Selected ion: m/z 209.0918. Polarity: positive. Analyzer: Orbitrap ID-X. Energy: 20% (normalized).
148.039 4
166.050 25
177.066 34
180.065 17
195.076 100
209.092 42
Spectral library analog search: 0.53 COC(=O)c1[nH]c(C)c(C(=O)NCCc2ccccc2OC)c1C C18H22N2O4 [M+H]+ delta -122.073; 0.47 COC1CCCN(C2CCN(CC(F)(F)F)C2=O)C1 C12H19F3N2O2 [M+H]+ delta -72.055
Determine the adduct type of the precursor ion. [M+H]+
Formulas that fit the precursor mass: C8H14F2N2S (-0.3 ppm), C10H12N2O3 (-1.3 ppm), C5H13ClN6O (+2.8 ppm)
What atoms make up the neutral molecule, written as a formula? C10H12N2O3
Calculated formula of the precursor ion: C10H13N2O3+
Key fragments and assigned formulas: 195.076 C9H11N2O3+, 180.065 C9H10NO3+, 177.066 C9H9N2O2+, 166.050 C8H8NO3+, 148.039 C8H6NO2+
Groups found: ester, methoxy, secondary amine, pyridine
Annotation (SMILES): COC(=O)c1c[nH]c2c(c1=O)CNCC2
